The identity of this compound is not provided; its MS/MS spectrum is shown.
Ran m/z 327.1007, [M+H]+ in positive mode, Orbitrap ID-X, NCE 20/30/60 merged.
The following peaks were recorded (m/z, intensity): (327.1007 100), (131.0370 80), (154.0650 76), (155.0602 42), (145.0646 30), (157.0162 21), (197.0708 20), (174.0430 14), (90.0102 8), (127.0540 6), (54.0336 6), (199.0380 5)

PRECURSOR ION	C17H16ClN4O+
FRAGMENTS	197.0708 C12H9N2O+, 174.0430 C6H9ClN3O+, 157.0162 C6H6ClN2O+, 154.0650 C11H8N+, 131.0370 C5H8ClN2+
FORMULA	C17H15ClN4O
RDBE	12
SMILES	Cc1nn(C)c(C(=O)NN=Cc2cccc3ccccc23)c1Cl
